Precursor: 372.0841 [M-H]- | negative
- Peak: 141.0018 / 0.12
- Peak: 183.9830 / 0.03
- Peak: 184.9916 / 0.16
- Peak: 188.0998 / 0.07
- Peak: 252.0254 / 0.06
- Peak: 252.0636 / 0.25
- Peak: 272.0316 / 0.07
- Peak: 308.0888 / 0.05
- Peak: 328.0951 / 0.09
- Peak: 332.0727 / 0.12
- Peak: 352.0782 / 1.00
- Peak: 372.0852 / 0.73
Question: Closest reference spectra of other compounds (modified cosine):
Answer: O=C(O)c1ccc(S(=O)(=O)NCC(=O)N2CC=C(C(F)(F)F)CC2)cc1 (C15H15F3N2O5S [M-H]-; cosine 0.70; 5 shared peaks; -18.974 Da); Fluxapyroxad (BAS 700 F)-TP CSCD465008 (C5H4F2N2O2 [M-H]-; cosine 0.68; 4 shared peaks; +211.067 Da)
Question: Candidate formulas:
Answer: C15H17F2N3O4S (+1.6 ppm), C14H20Cl2F3N3O (-5.8 ppm), C14H20F4NO2PS (+6.8 ppm); 129 CHNOPSFCl formulas within 10 ppm
Question: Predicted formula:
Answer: C15H17F2N3O4S
Question: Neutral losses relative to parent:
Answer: FH (hydrogen fluoride) to 352.0782; CO2 (carbon dioxide) to 328.0951
Question: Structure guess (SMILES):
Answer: CC(C)Cn1cc(NS(=O)(=O)c2cccc(C(=O)O)c2)c(C(F)F)n1
Question: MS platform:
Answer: Bruker timsTOF Pro 2
Question: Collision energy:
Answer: 20 eV
Question: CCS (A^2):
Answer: 182.4
